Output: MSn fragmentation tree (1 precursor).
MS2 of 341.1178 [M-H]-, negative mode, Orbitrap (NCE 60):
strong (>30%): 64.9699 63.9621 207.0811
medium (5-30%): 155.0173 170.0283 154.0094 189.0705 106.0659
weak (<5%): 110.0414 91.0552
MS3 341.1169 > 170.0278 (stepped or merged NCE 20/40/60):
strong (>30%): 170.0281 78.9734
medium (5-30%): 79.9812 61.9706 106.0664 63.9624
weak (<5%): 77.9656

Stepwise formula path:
C15H21N2O5S- -(C8H13NO3)-> C7H8NO2S-
{"formula": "C15H22N2O5S", "smiles": "Cc1cc(C(=O)O)ccc1S(=O)(=O)NCCN1CCCOCC1", "name": "3-methyl-4-{[2-(1,4-oxazepan-4-yl)ethyl]sulfamoyl}benzoic acid"}
